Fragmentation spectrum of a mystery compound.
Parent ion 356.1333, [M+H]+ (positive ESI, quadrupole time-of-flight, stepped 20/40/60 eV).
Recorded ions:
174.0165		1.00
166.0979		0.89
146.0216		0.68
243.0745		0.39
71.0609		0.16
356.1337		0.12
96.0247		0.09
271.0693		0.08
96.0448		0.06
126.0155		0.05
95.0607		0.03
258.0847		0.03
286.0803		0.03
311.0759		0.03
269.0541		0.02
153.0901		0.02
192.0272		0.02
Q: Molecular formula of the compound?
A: C15H16F3N5O2
Q: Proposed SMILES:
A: CN(C)c1noc(C2CCCN2C(=O)c2ccnc(C(F)(F)F)c2)n1
